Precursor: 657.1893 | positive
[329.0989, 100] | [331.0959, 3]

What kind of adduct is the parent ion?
[2M+H]+
neutral_monoisotopic_mass:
328.0915
Write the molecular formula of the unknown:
C14H20N2O3S2
Ion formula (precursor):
C28H41N4O6S4+
Fragment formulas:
329.0989 C14H21N2O3S2+
Which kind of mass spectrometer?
Bruker timsTOF Pro 2
Which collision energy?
20 eV
Collision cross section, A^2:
243.2
